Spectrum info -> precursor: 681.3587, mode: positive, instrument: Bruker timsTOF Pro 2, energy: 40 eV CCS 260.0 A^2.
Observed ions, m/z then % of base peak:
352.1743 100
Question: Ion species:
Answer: [2M+Na]+
Question: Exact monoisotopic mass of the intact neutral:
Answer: 329.1852
Question: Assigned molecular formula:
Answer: C17H23N5O2
